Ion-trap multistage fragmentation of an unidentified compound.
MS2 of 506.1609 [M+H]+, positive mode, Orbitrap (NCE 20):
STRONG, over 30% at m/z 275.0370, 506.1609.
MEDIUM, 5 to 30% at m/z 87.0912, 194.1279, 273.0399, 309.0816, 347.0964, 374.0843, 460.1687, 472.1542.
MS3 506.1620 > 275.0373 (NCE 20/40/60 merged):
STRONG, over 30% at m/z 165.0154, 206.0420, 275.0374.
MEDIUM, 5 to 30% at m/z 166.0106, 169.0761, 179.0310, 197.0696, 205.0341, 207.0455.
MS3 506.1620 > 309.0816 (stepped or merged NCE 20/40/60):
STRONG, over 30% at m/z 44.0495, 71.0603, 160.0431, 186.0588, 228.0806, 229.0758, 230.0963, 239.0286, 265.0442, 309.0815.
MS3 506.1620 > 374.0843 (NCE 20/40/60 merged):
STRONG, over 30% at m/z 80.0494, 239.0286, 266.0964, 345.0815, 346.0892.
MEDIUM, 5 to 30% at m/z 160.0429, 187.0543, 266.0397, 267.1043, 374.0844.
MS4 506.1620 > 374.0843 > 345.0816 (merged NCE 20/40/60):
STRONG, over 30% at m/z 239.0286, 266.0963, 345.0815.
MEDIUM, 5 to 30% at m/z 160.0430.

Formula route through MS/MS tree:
C21H25FN7O5S+ -(C8H11N3O3)-> C13H14FN4O2S+
Formula: C21H24FN7O5S
Class: Benzenoids > Benzene and substituted derivatives > Benzenesulfonyl compounds
Smiles: CC(C)c1noc(C2CCN(c3ncnc(Nc4ccc(S(C)(=O)=O)cc4F)c3[N+](=O)[O-])CC2)n1
